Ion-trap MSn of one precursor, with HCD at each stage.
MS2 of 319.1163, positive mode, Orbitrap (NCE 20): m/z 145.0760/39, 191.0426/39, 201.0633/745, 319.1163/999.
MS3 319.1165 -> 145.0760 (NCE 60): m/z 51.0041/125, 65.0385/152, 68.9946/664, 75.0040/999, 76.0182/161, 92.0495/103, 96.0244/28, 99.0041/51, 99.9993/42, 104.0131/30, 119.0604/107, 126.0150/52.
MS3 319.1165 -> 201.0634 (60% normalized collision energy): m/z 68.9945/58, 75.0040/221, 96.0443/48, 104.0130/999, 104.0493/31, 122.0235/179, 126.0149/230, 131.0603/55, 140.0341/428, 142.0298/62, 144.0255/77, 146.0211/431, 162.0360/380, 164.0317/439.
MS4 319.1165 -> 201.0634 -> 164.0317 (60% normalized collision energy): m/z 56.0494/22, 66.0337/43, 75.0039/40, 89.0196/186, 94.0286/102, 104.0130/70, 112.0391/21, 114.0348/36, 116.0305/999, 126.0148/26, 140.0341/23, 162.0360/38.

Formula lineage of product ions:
C16H14F3N4+ -(C7H5F3N2)-> C9H9N2+
C16H14F3N4+ -(C7H6N2)-> C9H8F3N2+ -(FH4N)-> C9H4F2N+
Identify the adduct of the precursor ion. [M+H]+. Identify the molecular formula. C16H13F3N4. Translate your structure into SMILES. FC(F)(F)c1cccc(N2CC(n3cnc4ccccc43)C2)n1.
